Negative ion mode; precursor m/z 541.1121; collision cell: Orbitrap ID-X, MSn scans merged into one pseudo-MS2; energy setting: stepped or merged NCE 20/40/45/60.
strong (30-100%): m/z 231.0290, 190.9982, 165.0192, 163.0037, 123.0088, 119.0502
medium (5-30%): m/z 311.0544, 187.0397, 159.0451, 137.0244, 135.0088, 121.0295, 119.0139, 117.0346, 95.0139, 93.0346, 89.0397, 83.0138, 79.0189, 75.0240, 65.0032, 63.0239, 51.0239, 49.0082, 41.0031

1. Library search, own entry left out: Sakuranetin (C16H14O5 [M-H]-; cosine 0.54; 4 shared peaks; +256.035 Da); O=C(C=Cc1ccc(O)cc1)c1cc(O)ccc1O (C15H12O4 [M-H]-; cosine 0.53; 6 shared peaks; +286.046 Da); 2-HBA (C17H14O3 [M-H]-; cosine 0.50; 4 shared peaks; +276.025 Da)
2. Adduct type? [M-H]-
3. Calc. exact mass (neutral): 542.1213
4. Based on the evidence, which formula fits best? C30H22O10
5. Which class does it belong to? Biflavonoids and polyflavonoids
6. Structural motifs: ketone; phenol; benzene ring
7. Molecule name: Rhusflavone
8. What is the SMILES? O=C1CC(c2ccc(O)cc2)Oc2cc(O)c(-c3c(O)cc(O)c4c3OC(c3ccc(O)cc3)CC4=O)c(O)c21
9. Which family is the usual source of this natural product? Anacardiaceae
